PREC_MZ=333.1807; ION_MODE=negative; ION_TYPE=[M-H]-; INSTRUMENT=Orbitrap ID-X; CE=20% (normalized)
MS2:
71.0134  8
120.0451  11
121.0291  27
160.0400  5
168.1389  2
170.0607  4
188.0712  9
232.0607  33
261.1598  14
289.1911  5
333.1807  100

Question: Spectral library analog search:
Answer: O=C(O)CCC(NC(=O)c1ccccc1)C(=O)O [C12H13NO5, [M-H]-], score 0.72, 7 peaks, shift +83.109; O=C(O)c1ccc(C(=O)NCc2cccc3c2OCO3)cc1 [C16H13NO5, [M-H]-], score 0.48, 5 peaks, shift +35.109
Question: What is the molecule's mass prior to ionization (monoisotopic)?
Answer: 334.1893
Question: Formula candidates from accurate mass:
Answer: C11H23FN8O3 (+0.8 ppm), C17H29F2O2P (+2.0 ppm), C18H26N2O4 (-3.8 ppm); 13 CHNOPSFCl formulas within 5 ppm
Question: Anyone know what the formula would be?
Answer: C18H26N2O4
Question: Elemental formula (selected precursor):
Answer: C18H25N2O4-
Question: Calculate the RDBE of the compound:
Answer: 7
Question: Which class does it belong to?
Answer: Organic acids and derivatives > Carboxylic acids and derivatives > Amino acids, peptides, and analogues
Question: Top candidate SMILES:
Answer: CCCN(CCC)C(=O)C(CCC(=O)O)NC(=O)c1ccccc1
Question: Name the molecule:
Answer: proglumide
